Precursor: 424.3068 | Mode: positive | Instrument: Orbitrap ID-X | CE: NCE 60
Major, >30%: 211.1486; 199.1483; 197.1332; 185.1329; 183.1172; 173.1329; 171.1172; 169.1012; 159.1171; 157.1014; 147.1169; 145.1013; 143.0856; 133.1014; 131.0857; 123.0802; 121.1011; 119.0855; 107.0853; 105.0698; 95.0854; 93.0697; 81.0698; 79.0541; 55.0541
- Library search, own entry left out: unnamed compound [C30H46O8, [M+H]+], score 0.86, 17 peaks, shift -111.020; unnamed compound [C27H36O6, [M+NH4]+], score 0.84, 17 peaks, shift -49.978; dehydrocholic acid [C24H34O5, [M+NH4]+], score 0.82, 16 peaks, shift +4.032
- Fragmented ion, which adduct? [M+NH4]+
- Assigned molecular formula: C24H38O5
- Peak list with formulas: 185.1329 C14H17+; 159.1171 C12H15+; 157.1014 C12H13+; 145.1013 C11H13+; 119.0855 C9H11+; 107.0853 C8H11+; 95.0854 C7H11+; 55.0541 C4H7+
- What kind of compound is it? Lipids and lipid-like molecules > Steroids and steroid derivatives > Bile acids, alcohols and derivatives
- Biosynthetic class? Terpenoids / Steroids
- What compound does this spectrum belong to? 7 alpha,12alpha-Dihydroxy-3-ketocholanic acid
- Structure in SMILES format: CC(CCC(=O)O)C1CCC2C3C(O)CC4CC(=O)CCC4(C)C3CC(O)C12C
